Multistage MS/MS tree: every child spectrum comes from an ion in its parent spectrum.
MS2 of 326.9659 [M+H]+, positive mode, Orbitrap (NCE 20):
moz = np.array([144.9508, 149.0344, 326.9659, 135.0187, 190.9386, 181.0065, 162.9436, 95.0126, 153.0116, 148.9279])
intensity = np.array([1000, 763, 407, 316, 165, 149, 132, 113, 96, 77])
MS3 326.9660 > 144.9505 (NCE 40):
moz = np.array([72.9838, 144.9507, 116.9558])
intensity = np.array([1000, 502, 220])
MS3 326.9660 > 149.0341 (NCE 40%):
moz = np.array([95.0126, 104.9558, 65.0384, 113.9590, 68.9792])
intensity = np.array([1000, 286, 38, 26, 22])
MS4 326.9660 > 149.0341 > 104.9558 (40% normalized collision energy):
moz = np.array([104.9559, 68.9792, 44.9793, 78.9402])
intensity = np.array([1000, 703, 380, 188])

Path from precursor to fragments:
C12H8ClN2O3S2+ -(C7H6N2O2S)-> C5H2ClOS+
Formula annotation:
C12H7ClN2O3S2
Give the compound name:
1-(5-chloro-2-thienyl)-2-{[5-(2-furyl)-1,3,4-oxadiazol-2-yl]sulfanyl}ethanone
Which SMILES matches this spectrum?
O=C(CSc1nnc(-c2ccco2)o1)c1ccc(Cl)s1
